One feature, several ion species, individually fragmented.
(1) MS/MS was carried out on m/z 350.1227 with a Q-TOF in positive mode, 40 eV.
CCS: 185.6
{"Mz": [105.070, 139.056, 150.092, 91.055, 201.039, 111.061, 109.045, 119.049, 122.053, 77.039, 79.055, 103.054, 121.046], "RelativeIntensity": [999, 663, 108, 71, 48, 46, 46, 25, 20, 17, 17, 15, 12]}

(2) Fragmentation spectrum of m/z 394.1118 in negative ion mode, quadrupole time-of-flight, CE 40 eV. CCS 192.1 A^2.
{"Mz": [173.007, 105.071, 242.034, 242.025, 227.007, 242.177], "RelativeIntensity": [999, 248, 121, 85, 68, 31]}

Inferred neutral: 349.1154 from 350.1227 as [M+H]+, 349.1136 from 394.1118 as [M+HCOO]-
From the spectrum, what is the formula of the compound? C18H20FNO3S
Product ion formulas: from the [M+H]+ precursor, 201.039 C9H10FO2S+, 109.045 C7H6F+, 105.070 C8H9+, 91.055 C7H7+
Please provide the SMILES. Cc1cccc(CC(=O)NC(C)c2ccc(S(C)(=O)=O)c(F)c2)c1
